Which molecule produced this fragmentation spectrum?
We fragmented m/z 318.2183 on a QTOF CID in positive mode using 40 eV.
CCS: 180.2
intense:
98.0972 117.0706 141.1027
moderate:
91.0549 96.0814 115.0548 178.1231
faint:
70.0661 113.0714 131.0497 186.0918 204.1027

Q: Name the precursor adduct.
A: [M+H]+
Q: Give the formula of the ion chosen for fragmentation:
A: C18H28N3O2+
Q: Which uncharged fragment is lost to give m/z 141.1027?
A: C11H15NO
Q: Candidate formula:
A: C18H27N3O2
Q: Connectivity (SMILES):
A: CN1CCC(NC(=O)N2CCOC(Cc3ccccc3)C2)CC1
